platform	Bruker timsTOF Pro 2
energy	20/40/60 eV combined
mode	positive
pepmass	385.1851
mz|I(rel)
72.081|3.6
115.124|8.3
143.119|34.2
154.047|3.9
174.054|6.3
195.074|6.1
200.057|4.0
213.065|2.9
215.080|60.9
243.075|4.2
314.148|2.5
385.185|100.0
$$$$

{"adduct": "[M+H]+", "candidate_formulas": "C18H23F3N4O2 (+1.3 ppm), C22H31Cl2F (-2.2 ppm), C13H30ClN6O3P (-7.1 ppm), C14H19F3N10 (+8.3 ppm), C23H23F3N2 (-9.1 ppm); 82 CHNOPSFCl formulas within 10 ppm", "formula": "C18H23F3N4O2", "smiles": "CCN1CCCN(C(=O)C2CCc3nc(C)nc(C(F)(F)F)c3C2)CC1=O"}
